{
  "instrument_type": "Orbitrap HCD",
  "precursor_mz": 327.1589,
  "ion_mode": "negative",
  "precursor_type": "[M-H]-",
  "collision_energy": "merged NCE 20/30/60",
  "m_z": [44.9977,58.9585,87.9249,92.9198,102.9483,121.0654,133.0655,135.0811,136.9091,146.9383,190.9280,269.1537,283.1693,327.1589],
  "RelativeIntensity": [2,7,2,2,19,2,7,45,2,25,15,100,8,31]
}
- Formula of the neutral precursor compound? C20H24O4
- Assign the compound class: Benzenoids > Benzene and substituted derivatives > Diphenylmethanes
- What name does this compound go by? Sobetirome
- Assigned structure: Cc1cc(OCC(=O)O)cc(C)c1Cc1ccc(O)c(C(C)C)c1
